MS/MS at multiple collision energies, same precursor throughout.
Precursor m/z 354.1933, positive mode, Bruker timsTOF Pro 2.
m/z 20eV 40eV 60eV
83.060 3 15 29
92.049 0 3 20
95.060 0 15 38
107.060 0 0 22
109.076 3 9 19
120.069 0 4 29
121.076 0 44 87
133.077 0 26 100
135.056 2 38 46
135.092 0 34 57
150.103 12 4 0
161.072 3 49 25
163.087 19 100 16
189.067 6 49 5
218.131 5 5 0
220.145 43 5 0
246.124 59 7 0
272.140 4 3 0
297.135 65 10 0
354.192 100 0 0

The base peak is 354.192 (C19H29KN3O+) when the collision energy is low and 133.077 (C8H9N2+) when it is high.
ADDUCT	[M+K]+
FRAGMENTS	297.135 C16H22KN2O+; 246.124 C13H21KNO+; 189.067 C10H14KO+; 163.087 C9H11N2O+; 161.072 C9H9N2O+; 135.092 C8H11N2+; 133.077 C8H9N2+; 121.076 C7H9N2+
FORMULA	C19H29N3O
SMILES	CN(C)CCC1CCN(C2CCc3ccccc3NC2=O)CC1
